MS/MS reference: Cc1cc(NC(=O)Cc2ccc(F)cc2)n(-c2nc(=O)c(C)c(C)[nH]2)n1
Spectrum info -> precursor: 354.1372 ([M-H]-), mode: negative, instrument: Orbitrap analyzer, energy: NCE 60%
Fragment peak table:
41.0141|2 123.0558|6[C6H7N2O-] 135.0245|18 137.0587|9[C6H7N3O-] 138.0665|100[C6H8N3O-]
150.0665|7 163.0869|5 164.0821|2 177.0773|58 187.0617|6[C9H7N4O-]
191.0930|13[C9H11N4O-] 218.1039|24[C10H12N5O-]
